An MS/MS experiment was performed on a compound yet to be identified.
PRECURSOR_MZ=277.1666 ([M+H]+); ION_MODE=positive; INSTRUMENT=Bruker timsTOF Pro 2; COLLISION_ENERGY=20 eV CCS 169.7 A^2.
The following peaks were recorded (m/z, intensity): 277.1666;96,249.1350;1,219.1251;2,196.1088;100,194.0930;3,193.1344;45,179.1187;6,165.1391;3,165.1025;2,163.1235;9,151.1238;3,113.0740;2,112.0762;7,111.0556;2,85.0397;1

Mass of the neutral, [M+H]+ basis: 277.1666 - 1.0073 = 276.1593 Da
A 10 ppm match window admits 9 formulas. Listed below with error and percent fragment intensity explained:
C11H21FN4O3 -1.6 ppm, 9%
C14H20N4O2 +2.5 ppm, 99%
C9H21ClN8 +5.6 ppm, 31%
Annotation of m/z 165.1391 as C10H17N2+ requires C14H20N4O2; C9H21ClN8 cannot supply it.
Formula C14H20N4O2 matches the most product ion signal (+2.5 ppm, 7 rings plus double bonds).
Fragment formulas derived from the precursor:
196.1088 C9H14N3O2+, loss of C5H7N
193.1344 C11H17N2O+, loss of C3H4N2O
179.1187 C10H15N2O+, loss of C4H6N2O
163.1235 C10H15N2+, loss of C4H6N2O2
112.0762 C6H10NO+, loss of C8H11N3O
These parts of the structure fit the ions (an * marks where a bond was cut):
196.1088 *CN1CC(C)OC(c2nnc(C)o2)C1
193.1344 *C1CN(CC2(C#N)CCC2)CC(C)O1
163.1235 *CN(CC(*)C)CC1(C#N)CCC1
112.0762 *CN1CC(*)OC(C)C1
Record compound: 1-{[(2R,6R)-2-methyl-6-(5-methyl-1,3,4-oxadiazol-2-yl)morpholin-4-yl]methyl}cyclobutane-1-carbonitrile [C14H20N4O2] Cc1nnc(C2CN(CC3(C#N)CCC3)CC(C)O2)o1
